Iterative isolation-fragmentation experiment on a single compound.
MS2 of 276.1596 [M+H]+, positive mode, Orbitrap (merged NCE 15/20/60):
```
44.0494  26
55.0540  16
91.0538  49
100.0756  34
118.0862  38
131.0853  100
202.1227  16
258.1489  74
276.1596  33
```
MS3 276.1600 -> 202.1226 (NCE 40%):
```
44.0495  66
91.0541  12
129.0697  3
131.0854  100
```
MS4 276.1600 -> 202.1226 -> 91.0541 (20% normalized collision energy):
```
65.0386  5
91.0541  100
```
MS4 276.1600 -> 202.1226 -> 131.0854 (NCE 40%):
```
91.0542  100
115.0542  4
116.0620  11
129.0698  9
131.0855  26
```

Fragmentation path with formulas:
C16H22NO3+ -(C3H6O2)-> C13H16NO+ -(C6H9NO)-> C7H7+
C16H22NO3+ -(C3H6O2)-> C13H16NO+ -(C3H5NO)-> C10H11+
formula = C16H21NO3
name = 2-methyl-3-[(1,2,3,4-tetrahydronaphthalen-2-yl)formamido]butanoic acid
smiles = CC(NC(=O)C1CCc2ccccc2C1)C(C)C(=O)O
